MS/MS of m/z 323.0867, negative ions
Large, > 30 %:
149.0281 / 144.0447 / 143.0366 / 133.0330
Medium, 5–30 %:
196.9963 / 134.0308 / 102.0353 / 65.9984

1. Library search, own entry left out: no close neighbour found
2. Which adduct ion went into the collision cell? [M-H]-
3. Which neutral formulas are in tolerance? C12H21ClF4OS (+0.6 ppm), C15H17FN2O3S (-1.3 ppm), C10H20N4O4S2 (+4.3 ppm), C12H19Cl2FN4O (+6.1 ppm), C11H13FN8OS (+7.0 ppm); 74 CHNOPSFCl formulas within 10 ppm
4. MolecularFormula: C15H17FN2O3S
5. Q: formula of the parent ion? C15H16FN2O3S-
6. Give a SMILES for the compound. CC1(F)CCCN(S(=O)(=O)c2ccccc2-c2ccno2)C1
7. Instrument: Bruker timsTOF Pro 2
8. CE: 40 eV
9. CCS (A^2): 166.7
